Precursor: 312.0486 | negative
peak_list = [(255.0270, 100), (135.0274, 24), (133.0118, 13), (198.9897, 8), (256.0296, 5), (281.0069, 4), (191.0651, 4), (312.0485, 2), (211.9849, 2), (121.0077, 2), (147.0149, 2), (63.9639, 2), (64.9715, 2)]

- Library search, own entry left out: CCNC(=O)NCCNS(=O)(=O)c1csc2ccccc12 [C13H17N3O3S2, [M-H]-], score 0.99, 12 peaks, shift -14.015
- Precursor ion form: [M-H]-
- Empirical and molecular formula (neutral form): C12H15N3O3S2
- SMILES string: CNC(=O)NCCNS(=O)(=O)c1csc2ccccc12
- Instrument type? Bruker timsTOF Pro 2
- Energy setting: 20/40/60 eV combined
- CCS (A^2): 168.1
